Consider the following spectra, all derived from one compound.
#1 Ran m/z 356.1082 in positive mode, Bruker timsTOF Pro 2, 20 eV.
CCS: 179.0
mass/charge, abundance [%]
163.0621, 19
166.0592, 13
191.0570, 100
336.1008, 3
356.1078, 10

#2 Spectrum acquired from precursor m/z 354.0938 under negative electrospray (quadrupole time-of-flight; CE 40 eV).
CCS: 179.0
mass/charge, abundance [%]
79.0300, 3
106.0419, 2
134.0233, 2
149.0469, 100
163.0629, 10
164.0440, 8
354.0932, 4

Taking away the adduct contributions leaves 355.1009 from 356.1082 as [M+H]+; 355.1011 from 354.0938 as [M-H]-.
Proposed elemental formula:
C13H12F3N7O2
Dominant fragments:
from the [M-H]- precursor, 164.0440 C5H5F3N3-; 163.0629 C7H7N4O-; 149.0469 C6H5N4O-
Any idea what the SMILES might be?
Cn1nc(C(F)(F)F)cc1NC(=O)Cn1cnc2c(cnn2C)c1=O
